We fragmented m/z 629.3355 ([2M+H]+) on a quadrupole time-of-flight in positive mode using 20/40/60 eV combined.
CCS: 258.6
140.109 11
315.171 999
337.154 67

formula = C18H22N2O3
fragments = 315.171 C18H23N2O3+
smiles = Cc1nc(CC(C)C)oc1C(=O)Nc1ccc2c(c1)CCCO2
name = N-(3,4-dihydro-2H-1-benzopyran-6-yl)-4-methyl-2-(2-methylpropyl)-1,3-oxazole-5-carboxamide
